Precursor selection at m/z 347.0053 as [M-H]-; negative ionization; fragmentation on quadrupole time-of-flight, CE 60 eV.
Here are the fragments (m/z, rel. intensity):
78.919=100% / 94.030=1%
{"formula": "C15H13BrN2O3", "smiles": "O=C(NC(Cc1ccccc1)C(=O)O)c1cncc(Br)c1", "name": "(2R)-2-[(5-bromopyridin-3-yl)formamido]-3-phenylpropanoic acid"}
